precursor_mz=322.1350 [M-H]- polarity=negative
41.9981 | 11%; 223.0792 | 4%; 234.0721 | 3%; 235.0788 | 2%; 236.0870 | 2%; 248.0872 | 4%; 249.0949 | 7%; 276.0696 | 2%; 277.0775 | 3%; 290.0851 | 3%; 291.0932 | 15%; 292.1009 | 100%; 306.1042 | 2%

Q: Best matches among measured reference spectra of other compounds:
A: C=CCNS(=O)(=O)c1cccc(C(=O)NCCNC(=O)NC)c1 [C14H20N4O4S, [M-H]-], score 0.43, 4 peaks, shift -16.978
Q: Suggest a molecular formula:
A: C19H18FN3O
Q: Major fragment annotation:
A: 292.1009 C18H13FN2O-; 291.0932 C18H12FN2O-; 41.9981 CNO-
Q: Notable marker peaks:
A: 41.9981 = cyanate
Q: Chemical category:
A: Organoheterocyclic compounds > Indoles and derivatives > Indoles
Q: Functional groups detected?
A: lactam; secondary amine; benzene ring; indole; aryl fluoride
Q: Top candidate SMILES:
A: CNCc1ccc(-c2[nH]c3cc(F)cc4c3c2CCNC4=O)cc1
Q: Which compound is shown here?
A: Rucaparib
Q: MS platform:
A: Orbitrap ID-X
Q: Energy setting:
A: NCE 60%
